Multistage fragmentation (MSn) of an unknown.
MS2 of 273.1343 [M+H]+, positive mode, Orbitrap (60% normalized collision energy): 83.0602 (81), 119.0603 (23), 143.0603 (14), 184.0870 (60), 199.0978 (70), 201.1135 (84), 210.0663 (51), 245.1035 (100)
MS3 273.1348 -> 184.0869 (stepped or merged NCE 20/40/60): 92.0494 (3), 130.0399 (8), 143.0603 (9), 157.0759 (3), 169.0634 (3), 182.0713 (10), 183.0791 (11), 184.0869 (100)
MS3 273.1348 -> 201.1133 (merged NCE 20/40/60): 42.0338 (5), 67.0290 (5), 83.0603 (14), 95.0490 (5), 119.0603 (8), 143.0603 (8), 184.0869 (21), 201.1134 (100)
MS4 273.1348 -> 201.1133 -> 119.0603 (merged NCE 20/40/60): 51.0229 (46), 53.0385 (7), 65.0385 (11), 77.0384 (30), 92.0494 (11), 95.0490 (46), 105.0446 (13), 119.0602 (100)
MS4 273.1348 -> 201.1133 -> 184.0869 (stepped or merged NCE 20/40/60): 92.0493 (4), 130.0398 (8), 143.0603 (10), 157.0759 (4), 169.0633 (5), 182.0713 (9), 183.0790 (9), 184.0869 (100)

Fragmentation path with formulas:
C14H17N4O2+ -(C3H7NO2)-> C11H10N3+
C14H17N4O2+ -(C3H4O2)-> C11H13N4+ -(H3N)-> C11H10N3+
{"formula": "C14H16N4O2", "smiles": "n1c(C)cc(N)nc1Nc1ccc(C(=O)OCC)cc1"}
